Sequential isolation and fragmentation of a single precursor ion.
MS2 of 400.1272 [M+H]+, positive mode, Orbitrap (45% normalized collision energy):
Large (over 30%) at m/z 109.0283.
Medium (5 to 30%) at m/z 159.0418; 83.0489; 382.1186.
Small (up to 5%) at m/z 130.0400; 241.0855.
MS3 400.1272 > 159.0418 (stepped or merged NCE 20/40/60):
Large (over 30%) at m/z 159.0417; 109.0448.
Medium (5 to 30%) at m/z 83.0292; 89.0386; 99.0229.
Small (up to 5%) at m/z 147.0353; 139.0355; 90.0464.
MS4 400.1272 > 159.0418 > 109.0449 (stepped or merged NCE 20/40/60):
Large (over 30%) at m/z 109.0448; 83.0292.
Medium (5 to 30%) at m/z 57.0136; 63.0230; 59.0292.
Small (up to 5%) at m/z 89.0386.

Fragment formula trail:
C21H17F3N3O2+ -(C13H11N3O2)-> C8H6F3+ -(CF2)-> C7H6F+
Question: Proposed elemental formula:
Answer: C21H16F3N3O2
Question: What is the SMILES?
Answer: Cc1occc1C(=O)Nc1nn(Cc2ccc(C(F)(F)F)cc2)c2ccccc12
Question: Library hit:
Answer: NP-G2-044
